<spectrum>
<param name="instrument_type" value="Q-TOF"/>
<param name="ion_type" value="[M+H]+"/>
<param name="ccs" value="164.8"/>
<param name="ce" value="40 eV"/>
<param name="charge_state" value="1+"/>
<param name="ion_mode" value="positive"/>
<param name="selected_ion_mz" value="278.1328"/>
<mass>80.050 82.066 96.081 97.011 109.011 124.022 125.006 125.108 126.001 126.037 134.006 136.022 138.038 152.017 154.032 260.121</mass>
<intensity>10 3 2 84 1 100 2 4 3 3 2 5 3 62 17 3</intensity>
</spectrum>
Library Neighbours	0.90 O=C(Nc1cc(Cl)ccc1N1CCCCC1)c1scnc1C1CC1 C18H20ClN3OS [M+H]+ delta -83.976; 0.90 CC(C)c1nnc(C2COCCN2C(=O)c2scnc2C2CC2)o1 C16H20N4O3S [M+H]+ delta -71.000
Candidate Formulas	C14H19N3OS (+2.3 ppm), C13H24ClNOS (-4.3 ppm), C10H19N3O6 (-6.7 ppm); 21 CHNOPSFCl formulas within 10 ppm
Formula	C14H19N3OS
Groups	amide; secondary amine; pyrrolidine; thiazole
Smiles	CC12CNCC1CN(C(=O)c1ncsc1C1CC1)C2
Name	rac-4-[(3aR,6aS)-3a-methyl-octahydropyrrolo[3,4-c]pyrrole-2-carbonyl]-5-cyclopropyl-1,3-thiazole
